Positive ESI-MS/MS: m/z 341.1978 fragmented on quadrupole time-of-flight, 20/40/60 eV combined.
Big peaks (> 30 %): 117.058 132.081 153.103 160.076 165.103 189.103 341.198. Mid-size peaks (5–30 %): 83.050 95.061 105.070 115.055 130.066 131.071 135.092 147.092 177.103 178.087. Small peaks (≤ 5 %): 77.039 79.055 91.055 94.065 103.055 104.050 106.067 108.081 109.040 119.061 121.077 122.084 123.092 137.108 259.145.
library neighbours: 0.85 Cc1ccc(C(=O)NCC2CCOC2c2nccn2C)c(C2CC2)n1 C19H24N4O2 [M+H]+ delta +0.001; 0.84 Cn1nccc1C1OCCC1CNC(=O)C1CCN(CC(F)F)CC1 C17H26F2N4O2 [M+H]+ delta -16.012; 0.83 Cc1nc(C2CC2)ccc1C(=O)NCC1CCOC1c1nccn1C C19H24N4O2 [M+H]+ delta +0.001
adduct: [M+H]+
candidate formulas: C16H25FN4O3 (-1.6 ppm), C19H24N4O2 (+1.8 ppm), C11H28N6O4S (+3.7 ppm), C12H29FN6S2 (+7.7 ppm); 37 CHNOPSFCl formulas within 10 ppm
formula: C19H24N4O2
rdbe: 10
smiles: c1(C)nc(C2CC2)ccc1C(=O)NCC1CCOC1c1cnn(C)c1
